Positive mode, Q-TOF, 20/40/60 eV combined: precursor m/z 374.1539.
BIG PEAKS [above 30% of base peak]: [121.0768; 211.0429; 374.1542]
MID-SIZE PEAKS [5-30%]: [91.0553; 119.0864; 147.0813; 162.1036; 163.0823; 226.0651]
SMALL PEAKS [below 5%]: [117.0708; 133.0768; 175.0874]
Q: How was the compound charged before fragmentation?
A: [M+H]+
Q: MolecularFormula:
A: C19H23N3O3S
Q: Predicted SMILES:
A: CC1(C)Cc2cc(S(=O)(=O)N3CCC(c4ccncn4)CC3)ccc2O1
Q: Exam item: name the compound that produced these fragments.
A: 4-{1-[(2,2-dimethyl-2,3-dihydro-1-benzofuran-5-yl)sulfonyl]piperidin-4-yl}pyrimidine
